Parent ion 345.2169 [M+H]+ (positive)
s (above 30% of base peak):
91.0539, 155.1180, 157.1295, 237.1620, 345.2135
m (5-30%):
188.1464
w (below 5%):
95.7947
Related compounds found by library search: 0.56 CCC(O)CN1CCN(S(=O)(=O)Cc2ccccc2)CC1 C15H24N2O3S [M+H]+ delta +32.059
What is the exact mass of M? 344.2100
What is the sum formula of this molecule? C20H28N2O3
Product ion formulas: 155.1180 C8H15N2O+, 91.0539 C7H7+
Q: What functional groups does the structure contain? amide, benzene ring, piperidine
Inferred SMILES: CC(=O)NCC1CCN(C(=O)C2CC(OCc3ccccc3)C2)CC1
So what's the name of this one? N-({1-[3-(benzyloxy)cyclobutanecarbonyl]piperidin-4-yl}methyl)acetamide
Instrument: Bruker timsTOF Pro 2
CE: 20 eV
Collision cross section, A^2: 188.1
